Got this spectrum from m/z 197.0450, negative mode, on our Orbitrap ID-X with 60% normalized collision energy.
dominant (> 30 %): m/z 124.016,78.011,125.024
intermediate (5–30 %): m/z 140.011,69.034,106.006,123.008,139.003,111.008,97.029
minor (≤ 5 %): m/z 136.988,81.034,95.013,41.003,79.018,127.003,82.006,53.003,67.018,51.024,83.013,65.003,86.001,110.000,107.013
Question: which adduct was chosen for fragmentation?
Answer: [M-H]-
Question: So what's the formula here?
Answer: C9H10O5
Question: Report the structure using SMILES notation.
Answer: c1(O)cc(C(=O)OCC)cc(O)c1O
Question: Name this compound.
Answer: Ethyl gallate
Question: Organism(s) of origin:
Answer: Terminalia chebula, Haematoxylum campechianum and 18 more
